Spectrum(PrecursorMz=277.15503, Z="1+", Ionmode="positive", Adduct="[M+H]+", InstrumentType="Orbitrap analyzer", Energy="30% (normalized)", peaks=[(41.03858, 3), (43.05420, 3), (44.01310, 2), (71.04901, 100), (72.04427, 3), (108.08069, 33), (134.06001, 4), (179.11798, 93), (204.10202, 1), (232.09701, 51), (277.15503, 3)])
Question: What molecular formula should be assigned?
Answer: C15H20N2O3
Question: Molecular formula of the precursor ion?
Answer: C15H21N2O3+
Question: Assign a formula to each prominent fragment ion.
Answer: 232.09701 C13H14NO3+; 179.11798 C10H15N2O+; 71.04901 C4H7O+
Question: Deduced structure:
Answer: O=C(Nc1cc(C(=O)NCC)ccc1C)C1CCCO1
Question: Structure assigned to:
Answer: (2R)-N-[5-(ethylcarbamoyl)-2-methylphenyl]oxolane-2-carboxamide
